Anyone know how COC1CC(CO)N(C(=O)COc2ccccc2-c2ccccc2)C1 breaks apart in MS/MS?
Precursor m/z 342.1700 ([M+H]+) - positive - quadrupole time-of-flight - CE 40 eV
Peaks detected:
<mass>155.086 165.071 183.081 144.103 82.066 153.071 142.087 114.092</mass>
<rel>100 57 29 15 14 13 10 9</rel>
<annotation>"C12H11+" "C13H9+" "C13H11O+" "C7H14NO2+" "C5H8N+" "C12H9+" "C7H12NO2+" "C6H12NO+"</annotation>
Collision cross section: 177.9
